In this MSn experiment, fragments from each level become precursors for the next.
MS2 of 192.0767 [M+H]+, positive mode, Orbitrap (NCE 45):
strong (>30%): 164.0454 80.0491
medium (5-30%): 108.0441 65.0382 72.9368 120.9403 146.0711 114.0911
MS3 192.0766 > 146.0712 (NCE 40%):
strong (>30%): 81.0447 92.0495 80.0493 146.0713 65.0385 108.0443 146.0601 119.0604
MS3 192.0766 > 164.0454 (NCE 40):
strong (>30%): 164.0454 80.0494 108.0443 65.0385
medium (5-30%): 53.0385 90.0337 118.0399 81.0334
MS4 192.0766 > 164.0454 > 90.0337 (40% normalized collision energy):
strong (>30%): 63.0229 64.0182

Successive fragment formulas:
C9H10N3O2+ -(CH2O2)-> C8H8N3+
C9H10N3O2+ -(C2H4)-> C7H6N3O2+
Question: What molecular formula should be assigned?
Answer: C9H9N3O2
Question: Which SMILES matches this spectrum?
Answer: CCn1nnc2cc(C(=O)O)ccc21
